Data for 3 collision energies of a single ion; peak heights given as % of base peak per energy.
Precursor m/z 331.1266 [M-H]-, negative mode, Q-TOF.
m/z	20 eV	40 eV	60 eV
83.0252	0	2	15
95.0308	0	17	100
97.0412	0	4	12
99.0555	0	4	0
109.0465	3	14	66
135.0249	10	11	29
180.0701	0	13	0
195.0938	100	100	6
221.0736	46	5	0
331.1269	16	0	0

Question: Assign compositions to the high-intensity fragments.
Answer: 221.0736 C11H10FN2O2-; 195.0938 C10H12FN2O-; 180.0701 C9H9FN2O-; 135.0249 C8H4FO-; 97.0412 C4H5N2O-; 83.0252 C3H3N2O-
Question: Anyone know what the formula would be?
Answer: C18H18F2N2O2
Question: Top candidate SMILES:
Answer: CC(NC(=O)CNC(=O)Cc1cccc(F)c1)c1ccc(F)cc1
